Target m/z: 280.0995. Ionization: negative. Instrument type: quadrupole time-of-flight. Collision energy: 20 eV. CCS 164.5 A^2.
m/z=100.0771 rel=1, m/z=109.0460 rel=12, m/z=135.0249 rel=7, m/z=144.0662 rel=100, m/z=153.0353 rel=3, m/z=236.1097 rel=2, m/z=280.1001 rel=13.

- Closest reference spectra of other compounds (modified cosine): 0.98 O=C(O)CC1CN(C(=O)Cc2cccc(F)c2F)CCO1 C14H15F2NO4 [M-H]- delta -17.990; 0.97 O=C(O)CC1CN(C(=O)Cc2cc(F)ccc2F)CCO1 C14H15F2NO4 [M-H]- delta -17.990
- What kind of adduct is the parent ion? [M-H]-
- Candidate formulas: C14H16FNO4 (+1.6 ppm), C9H20ClN5OS (-3.3 ppm), C11H16N5O2P (+9.3 ppm); 25 CHNOPSFCl formulas within 10 ppm
- Which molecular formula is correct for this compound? C14H16FNO4
- Product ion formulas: 144.0662 C6H10NO3-; 135.0249 C8H4FO-; 109.0460 C7H6F-
- Functional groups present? carboxylic acid; amide; benzene ring; morpholine; aryl fluoride
- Enter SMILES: O=C(O)CC1CN(C(=O)Cc2cccc(F)c2)CCO1
- Compound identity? 2-{4-[2-(3-fluorophenyl)acetyl]morpholin-2-yl}acetic acid
